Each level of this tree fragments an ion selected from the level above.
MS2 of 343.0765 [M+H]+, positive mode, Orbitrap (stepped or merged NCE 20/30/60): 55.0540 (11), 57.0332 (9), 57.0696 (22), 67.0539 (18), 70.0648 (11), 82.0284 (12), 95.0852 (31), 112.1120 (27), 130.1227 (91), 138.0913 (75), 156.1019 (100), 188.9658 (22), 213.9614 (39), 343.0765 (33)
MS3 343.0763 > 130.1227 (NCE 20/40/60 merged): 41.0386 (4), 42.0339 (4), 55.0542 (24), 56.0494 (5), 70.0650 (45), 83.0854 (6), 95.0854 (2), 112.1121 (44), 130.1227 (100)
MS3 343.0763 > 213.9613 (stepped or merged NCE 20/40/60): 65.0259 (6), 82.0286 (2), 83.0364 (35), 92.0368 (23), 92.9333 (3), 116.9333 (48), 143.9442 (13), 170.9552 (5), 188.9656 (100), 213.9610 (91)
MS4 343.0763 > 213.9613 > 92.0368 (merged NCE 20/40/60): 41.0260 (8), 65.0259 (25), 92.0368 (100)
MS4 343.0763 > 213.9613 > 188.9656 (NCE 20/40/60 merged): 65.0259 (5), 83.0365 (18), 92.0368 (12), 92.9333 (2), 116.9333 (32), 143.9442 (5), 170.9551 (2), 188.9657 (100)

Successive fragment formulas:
C13H20BrN4O2+ -(C6H4BrN3O)-> C7H16NO+
C13H20BrN4O2+ -(C7H15NO)-> C6H5BrN3O+ -(CHBrNO)-> C5H4N2+
Formula: C13H19BrN4O2. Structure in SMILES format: CC1(C)CN(C(=O)NCc2ncc(Br)cn2)CCC1O.
